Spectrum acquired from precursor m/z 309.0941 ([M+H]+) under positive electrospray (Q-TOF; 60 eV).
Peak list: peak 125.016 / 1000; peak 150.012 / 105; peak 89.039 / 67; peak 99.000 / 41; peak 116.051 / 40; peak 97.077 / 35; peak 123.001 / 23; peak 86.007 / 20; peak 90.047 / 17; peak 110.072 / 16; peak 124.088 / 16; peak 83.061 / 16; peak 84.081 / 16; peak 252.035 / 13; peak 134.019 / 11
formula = C14H17ClN4S
smiles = CC1CN(c2nnc(Cc3ccc(Cl)cc3)s2)CCN1
